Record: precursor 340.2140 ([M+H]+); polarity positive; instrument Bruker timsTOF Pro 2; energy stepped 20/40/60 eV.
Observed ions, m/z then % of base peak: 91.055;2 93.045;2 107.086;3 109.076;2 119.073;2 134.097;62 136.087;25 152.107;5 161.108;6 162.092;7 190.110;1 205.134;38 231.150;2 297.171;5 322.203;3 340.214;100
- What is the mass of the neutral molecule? 339.2059
- Annotated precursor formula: C19H26N5O+
- Which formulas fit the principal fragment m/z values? 205.134 C12H17N2O+; 162.092 C10H12NO+; 161.108 C10H13N2+; 136.087 C7H10N3+; 134.097 C9H12N+
- Peak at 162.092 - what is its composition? C10H12NO+
- Which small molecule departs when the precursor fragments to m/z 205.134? C7H9N3
- What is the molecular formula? C19H25N5O
- What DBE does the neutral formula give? 10
- Functional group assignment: amide, aniline nitrogen, pyridine, piperazine
- Enter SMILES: Cc1nccnc1N1CCN(C(=O)c2ccc(C(C)(C)C)cn2)CC1
